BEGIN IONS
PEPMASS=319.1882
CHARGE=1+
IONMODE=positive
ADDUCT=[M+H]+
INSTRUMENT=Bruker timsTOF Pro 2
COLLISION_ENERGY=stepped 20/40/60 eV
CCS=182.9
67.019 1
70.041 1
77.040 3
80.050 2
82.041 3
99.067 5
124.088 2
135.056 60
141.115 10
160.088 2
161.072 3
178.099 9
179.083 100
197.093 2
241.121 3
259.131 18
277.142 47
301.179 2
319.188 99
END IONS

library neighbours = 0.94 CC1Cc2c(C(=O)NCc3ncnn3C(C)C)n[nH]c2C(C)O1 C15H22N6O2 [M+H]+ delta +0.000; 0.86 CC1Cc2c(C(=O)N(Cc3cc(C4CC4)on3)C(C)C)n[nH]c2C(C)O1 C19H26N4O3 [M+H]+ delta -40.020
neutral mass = 318.1804
formula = C15H22N6O2
precursor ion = C15H23N6O2+
fragments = 277.142 C12H17N6O2+; 259.131 C12H15N6O+; 179.083 C9H11N2O2+; 141.115 C6H13N4+; 135.056 C7H7N2O+
smiles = CC1Cc2c(C(=O)NCc3nncn3C(C)C)n[nH]c2C(C)O1
